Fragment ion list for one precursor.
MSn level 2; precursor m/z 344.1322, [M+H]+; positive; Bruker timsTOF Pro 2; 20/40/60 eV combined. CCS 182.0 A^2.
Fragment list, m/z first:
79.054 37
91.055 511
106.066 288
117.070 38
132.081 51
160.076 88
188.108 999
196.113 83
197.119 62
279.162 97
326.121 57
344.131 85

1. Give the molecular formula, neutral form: C19H21NO3S
2. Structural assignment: O=C(Nc1cccc(CS(=O)(=O)Cc2ccccc2)c1)C1CCC1
